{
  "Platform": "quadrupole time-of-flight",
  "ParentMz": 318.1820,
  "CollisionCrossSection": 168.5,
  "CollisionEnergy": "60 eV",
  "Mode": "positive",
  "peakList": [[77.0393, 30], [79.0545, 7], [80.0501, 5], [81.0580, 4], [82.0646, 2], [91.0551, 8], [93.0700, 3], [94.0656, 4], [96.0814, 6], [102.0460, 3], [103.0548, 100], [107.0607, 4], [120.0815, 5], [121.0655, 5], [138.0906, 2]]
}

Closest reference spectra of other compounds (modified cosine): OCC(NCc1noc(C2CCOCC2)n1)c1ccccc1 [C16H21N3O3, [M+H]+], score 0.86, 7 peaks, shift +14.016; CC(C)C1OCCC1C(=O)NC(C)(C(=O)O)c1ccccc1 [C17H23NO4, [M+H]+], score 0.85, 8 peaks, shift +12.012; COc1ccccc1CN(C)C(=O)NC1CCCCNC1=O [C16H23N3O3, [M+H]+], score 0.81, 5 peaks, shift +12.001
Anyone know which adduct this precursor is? [M+H]+
What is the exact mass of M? 317.1739
Molecular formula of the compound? C17H23N3O3
Give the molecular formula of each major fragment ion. 103.0548 C8H7+; 91.0551 C7H7+; 77.0393 C6H5+
Is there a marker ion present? 91.0551 = benzyl/tropylium; 77.0393 = phenyl
Exam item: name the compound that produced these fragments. 3-[2-(3,5-dimethyl-1,2-oxazol-4-yl)propyl]-1-[(1S)-2-hydroxy-1-phenylethyl]urea
Proposed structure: Cc1noc(C)c1C(C)CNC(=O)NC(CO)c1ccccc1
